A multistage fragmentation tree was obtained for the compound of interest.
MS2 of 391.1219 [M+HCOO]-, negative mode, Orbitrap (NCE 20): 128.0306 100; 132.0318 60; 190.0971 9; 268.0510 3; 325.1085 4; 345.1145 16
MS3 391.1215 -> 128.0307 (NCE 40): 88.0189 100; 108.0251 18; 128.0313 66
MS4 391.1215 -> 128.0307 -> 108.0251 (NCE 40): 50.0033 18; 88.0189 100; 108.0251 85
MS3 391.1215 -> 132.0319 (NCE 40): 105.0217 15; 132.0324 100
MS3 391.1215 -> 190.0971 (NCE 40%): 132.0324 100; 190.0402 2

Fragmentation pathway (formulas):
C18H17F2N4O4- -(C11H13F2N2O3)-> C7H4N2O-
C18H17F2N4O4- -(C8H5F2NO3)-> C10H12N3O-
So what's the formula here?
C17H16F2N4O2
Resolved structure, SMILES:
CN(C)Cc1noc2ccc(NC(=O)Nc3c(F)cccc3F)cc12
